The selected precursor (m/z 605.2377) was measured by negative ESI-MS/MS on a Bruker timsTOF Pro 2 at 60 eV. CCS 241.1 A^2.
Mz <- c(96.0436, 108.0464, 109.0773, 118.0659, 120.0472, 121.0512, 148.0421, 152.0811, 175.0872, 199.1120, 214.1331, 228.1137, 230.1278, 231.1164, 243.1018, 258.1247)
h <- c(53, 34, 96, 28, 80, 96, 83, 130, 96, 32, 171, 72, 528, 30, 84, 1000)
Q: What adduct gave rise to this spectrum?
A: [2M-H]-
Q: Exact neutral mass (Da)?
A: 303.1219
Q: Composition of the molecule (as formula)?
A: C15H17N3O4
Q: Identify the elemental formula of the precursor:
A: C30H33N6O8-
Q: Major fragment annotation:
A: 148.0421 C8H6NO2-, 120.0472 C7H6NO-, 109.0773 C6H9N2-, 108.0464 C6H6NO-
Q: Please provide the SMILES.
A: CCc1nn(C)cc1C(=O)N1CCc2occc2C1C(=O)O
